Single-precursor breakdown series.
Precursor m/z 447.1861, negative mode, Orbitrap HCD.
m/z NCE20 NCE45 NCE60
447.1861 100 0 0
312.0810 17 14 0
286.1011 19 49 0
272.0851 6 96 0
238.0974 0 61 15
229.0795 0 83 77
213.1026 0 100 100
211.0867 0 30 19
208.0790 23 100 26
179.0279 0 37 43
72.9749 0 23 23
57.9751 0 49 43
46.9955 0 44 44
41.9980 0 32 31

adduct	[M-H]-
formula	C25H28N4O2S
smiles	Cc1cc(C)c(NC(=O)CSc2nc(=O)n(Cc3ccncc3)c3c2CCCC3)c(C)c1
